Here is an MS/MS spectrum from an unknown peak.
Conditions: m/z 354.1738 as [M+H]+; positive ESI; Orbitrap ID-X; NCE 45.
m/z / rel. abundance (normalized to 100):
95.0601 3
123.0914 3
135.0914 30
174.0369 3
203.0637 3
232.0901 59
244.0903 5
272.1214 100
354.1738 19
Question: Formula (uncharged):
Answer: C19H23N5S
Question: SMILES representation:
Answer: Cc1cnn(CC2CN(c3nc(C)nc4sc5c(c34)CCCC5)C2)c1
